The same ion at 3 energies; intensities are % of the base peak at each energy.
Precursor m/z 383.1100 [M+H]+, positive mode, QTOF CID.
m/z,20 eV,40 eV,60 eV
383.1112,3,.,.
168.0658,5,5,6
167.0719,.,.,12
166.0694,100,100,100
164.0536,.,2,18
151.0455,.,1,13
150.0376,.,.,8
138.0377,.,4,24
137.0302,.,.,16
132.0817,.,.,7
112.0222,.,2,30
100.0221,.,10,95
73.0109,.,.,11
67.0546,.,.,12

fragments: 166.0694 C9H12NS+; 164.0536 C9H10NS+; 151.0455 C8H9NS+; 138.0377 C7H8NS+; 137.0302 C7H7NS+; 112.0222 C5H6NS+; 100.0221 C4H6NS+; 67.0546 C5H7+
formula: C17H22N2O4S2
smiles: COc1ccc(S(=O)(=O)NC2(c3nc(C)cs3)CCCC2)cc1OC
